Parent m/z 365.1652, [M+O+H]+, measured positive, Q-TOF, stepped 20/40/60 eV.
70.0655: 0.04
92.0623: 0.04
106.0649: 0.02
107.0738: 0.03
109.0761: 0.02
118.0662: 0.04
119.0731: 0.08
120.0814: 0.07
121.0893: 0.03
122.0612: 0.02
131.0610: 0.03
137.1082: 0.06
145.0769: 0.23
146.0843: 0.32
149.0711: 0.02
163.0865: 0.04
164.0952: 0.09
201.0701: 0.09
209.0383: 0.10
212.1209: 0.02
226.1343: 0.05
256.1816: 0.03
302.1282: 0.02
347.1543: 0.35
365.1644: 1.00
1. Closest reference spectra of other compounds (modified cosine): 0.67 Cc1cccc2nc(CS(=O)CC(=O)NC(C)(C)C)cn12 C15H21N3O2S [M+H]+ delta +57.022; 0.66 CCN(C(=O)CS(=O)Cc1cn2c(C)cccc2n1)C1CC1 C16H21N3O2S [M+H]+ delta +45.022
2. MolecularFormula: C17H24N4O2S
3. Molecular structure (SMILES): C(C)c1c(S(=O)(=O)Nc2ccc3c(c2)CN(C)C3)c(CC)nn1C
